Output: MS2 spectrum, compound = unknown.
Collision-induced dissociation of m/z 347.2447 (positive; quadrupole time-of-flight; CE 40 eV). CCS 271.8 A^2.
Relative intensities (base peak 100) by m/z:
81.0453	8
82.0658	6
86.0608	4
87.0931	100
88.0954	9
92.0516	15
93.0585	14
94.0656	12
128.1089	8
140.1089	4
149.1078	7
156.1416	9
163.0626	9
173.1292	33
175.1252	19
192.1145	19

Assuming [M+H]+, subtracting the adduct gives 347.2447 - 1.0073 = 346.2374 Da for the neutral.
Exam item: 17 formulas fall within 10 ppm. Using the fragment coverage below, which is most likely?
C19H30N4O2 +1.6 ppm, 97%
C12H27FN10O +6.0 ppm, 90%
C15H26N10 +9.3 ppm, 94%
Highest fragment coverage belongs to C19H30N4O2, which deviates by +1.6 ppm and has RDBE 7.
Which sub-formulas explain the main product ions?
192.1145 C10H14N3O+, loss of C9H17NO
175.1252 C11H15N2+, loss of C8H16N2O2
149.1078 C9H13N2+, loss of C10H18N2O2
94.0656 C6H8N+, loss of C13H23N3O2
93.0585 C6H7N+, loss of C13H24N3O2
92.0516 C6H6N+, loss of C13H25N3O2
87.0931 C4H11N2+, loss of C15H20N2O2
82.0658 C5H8N+, loss of C14H23N3O2
81.0453 C4H5N2+, loss of C15H26N2O2
Substructure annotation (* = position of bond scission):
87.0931 *N1CCN(*)CC1
82.0658 *N(*)C(C)(C)CC
81.0453 *N1CCN(*)CC1
Output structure CCC(C)(C)N1CCN(C(=O)NCc2ccc(C(=O)NC)cc2)CC1, formula C19H30N4O2.
